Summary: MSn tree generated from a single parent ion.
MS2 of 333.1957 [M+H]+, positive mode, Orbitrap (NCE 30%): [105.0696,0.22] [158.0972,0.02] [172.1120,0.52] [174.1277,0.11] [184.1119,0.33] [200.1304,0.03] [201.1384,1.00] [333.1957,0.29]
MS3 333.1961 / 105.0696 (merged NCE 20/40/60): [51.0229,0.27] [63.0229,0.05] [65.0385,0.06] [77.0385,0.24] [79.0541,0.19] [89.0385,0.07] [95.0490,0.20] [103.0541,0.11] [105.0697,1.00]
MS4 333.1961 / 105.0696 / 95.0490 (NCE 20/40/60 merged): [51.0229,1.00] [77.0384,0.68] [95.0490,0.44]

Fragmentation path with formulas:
C22H25N2O+, minus C14H16N2O gives C8H9+
Question: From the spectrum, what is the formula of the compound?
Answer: C22H24N2O
Question: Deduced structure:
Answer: CCn1cc2c3c(cccc31)CN(C(=O)Cc1ccccc1C)CC2
Question: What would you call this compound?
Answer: 1-(1-ETHYL-1,3,4,6-TETRAHYDRO-5H-AZEPINO[5,4,3-CD]INDOL-5-YL)-2-(2-METHYLPHENYL)-1-ETHANONE
